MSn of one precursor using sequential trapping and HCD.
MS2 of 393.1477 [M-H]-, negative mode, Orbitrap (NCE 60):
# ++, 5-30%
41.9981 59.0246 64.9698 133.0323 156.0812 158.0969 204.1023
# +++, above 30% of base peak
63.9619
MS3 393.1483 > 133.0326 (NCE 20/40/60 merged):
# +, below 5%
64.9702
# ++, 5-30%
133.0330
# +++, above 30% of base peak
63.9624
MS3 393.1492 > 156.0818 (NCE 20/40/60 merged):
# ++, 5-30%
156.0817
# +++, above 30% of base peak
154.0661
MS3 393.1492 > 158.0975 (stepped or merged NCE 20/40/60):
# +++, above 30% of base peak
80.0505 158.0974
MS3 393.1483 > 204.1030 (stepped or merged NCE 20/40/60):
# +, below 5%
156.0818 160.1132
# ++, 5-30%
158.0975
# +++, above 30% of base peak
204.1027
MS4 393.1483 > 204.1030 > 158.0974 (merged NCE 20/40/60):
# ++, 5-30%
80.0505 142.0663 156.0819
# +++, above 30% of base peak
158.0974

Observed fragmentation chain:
C19H25N2O5S- -(C14H16N2O3)-> C5H9O2S-
C19H25N2O5S- -(C8H15NO5S)-> C11H10N-
C19H25N2O5S- -(C8H13NO5S)-> C11H12N-
C19H25N2O5S- -(C7H11NO3S)-> C12H14NO2- -(CH2O2)-> C11H12N-
Give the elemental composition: C19H26N2O5S. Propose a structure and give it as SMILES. O=C(O)c1ccccc1C1CCN(C(=O)NCC2CCCCS2(=O)=O)CC1.
